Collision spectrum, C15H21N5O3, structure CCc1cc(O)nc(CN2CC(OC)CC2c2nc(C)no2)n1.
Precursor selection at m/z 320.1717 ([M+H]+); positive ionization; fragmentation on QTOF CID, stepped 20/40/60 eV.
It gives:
80.050 / 24 C5H6N+; 98.060 / 17 C5H8NO+; 107.061 / 3 C6H7N2+
125.071 / 6 C6H9N2O+; 138.079 / 5; 187.087 / 3 C11H11N2O+
204.114 / 83 C11H14N3O+; 236.140 / 100 C12H18N3O2+; 320.172 / 7 C15H22N5O3+
CCS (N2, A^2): 173.5
